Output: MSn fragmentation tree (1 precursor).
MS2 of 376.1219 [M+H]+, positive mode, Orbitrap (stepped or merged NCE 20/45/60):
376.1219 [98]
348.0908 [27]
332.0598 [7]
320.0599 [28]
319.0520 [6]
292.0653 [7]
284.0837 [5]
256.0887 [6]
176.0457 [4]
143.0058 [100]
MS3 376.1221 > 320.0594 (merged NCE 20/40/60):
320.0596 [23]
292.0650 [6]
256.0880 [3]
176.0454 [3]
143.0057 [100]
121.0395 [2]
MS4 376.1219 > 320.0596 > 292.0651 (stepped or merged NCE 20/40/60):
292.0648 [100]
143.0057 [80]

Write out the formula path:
C19H20ClFN3O2+ -(C4H8)-> C15H12ClFN3O2+ -(CO)-> C14H12ClFN3O+
Question: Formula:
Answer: C19H19ClFN3O2
Question: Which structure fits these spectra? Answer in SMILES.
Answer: CCOc1cc2ncnc(NCc3c(F)cccc3Cl)c2cc1OCC
